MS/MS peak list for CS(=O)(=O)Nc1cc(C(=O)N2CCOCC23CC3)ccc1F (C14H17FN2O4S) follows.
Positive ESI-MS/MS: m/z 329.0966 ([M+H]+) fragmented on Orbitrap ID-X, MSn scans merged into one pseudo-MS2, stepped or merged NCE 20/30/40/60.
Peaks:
mass;Relative intensity [%];assignment
216.013;100.0;C8H7FNO3S+
137.027;98.8;
109.032;68.0;
260.039;25.2;C10H11FNO4S+
181.053;22.2;
82.021;15.6;
81.013;13.9;
63.023;12.9;C5H3+
329.096;11.6;C14H18FN2O4S+
62.015;10.6;C5H2+
89.026;7.4;C6H3N+
126.035;7.1;
